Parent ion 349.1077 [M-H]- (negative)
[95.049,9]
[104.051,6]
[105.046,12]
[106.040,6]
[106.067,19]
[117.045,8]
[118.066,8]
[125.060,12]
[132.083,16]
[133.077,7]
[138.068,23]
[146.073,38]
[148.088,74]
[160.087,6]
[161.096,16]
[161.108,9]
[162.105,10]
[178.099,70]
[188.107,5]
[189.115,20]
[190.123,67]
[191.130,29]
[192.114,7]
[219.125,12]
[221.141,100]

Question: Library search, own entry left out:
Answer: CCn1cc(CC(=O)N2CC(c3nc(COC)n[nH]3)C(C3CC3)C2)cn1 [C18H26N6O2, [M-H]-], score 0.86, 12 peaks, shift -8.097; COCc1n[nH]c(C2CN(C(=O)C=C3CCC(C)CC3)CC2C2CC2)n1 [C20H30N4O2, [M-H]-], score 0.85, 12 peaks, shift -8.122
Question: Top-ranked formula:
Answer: C16H19ClN4O3
Question: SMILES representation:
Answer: COCc1n[nH]c(C2CN(C(=O)c3ccc(Cl)o3)CC2C2CC2)n1
Question: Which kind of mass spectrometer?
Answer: Bruker timsTOF Pro 2
Question: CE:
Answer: 60 eV
Question: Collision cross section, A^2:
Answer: 188.0
